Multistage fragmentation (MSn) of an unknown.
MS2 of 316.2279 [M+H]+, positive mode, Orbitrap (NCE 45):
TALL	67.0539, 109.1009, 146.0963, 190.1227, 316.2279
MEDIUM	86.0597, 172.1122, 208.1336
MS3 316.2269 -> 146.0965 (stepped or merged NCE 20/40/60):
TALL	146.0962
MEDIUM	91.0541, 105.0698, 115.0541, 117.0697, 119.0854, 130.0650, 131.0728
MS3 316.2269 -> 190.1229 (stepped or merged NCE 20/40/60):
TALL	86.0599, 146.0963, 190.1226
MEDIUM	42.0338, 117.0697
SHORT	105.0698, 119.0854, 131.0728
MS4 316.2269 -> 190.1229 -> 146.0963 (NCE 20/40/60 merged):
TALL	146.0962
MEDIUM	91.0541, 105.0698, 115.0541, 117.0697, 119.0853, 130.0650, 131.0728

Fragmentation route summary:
C20H30NO2+ -(C10H18O2)-> C10H12N+
C20H30NO2+ -(C8H14O)-> C12H16NO+ -(C2H4O)-> C10H12N+
Determine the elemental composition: C20H29NO2. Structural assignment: OC(COCC1CC2CCC1C2)CN1CCc2ccccc2C1.
